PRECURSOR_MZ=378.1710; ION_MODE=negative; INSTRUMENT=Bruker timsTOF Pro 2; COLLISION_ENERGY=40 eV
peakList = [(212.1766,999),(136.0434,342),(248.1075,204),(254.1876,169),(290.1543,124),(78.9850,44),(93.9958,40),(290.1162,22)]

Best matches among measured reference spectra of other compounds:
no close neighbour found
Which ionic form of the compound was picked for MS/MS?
[M+HCOO]-
What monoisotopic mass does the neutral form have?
333.1722
What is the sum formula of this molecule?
C14H27N3O4S
Report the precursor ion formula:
C15H28N3O6S-
Write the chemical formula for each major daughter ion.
248.1075 C9H18N3O3S-; 212.1766 C11H22N3O-; 136.0434 C4H10NO2S-
Deduced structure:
CC(=O)N1CCCC1C(=O)NCCCN(C(C)C)S(C)(=O)=O
